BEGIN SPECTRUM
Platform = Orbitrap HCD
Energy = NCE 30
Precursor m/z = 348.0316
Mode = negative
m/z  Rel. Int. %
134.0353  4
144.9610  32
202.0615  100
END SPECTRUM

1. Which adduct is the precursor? [M-H]-
2. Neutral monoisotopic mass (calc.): 349.0385
3. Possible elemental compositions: C16H13Cl2N3O2 (+1.1 ppm), C9H6F3N7O5 (+1.8 ppm), C8H17Cl2N5O4S (+3.0 ppm), C14H9ClF5N3 (-4.7 ppm); 56 CHNOPSFCl formulas within 5 ppm
4. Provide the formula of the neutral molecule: C16H13Cl2N3O2
5. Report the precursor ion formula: C16H12Cl2N3O2-
6. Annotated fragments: 202.0615 C10H8N3O2-; 144.9610 C6H3Cl2-; 134.0353 C6H4N3O-
7. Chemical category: Benzenoids > Benzene and substituted derivatives > Benzoic acids and derivatives
8. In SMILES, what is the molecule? c1(NC(=O)C2CC2)cc(NC(=O)c2c(Cl)cccc2Cl)ccn1
